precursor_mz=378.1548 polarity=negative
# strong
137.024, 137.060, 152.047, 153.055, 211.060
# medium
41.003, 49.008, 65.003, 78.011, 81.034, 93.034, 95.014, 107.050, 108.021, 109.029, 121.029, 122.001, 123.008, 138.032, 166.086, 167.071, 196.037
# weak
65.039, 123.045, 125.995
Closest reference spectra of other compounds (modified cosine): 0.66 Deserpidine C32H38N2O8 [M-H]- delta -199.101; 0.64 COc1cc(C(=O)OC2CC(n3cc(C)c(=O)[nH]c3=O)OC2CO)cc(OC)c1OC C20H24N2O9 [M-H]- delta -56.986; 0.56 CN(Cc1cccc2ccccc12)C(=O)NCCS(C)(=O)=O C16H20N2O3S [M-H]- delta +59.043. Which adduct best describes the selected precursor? [M-H]-. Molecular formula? C19H25NO7. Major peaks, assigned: 211.060 C10H11O5-; 167.071 C9H11O3-; 153.055 C8H9O3-; 152.047 C8H8O3-; 137.060 C8H9O2-; 137.024 C7H5O3-; 107.050 C7H7O-; 49.008 C4H-. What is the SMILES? COc1cc(C(=O)OC2(C(=O)O)CC3CCC(C2)N3C)cc(OC)c1OC. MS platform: Orbitrap ID-X, MSn scans merged into one pseudo-MS2. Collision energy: stepped or merged NCE 15/20/40/60.
